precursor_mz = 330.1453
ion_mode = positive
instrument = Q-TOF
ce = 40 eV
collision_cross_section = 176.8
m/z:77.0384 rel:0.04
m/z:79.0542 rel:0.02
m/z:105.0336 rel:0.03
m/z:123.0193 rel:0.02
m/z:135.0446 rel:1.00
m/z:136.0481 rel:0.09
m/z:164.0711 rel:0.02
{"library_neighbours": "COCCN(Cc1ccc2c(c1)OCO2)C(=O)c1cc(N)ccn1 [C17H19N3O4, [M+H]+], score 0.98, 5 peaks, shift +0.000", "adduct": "[M+H]+", "neutral_mass": "329.1376", "formula": "C17H19N3O4", "smiles": "CCCn1nc(C(=O)N(C)Cc2ccc3c(c2)OCO3)ccc1=O", "name": "N-[(1,3-dioxaindan-5-yl)methyl]-N-methyl-6-oxo-1-propyl-1,6-dihydropyridazine-3-carboxamide"}
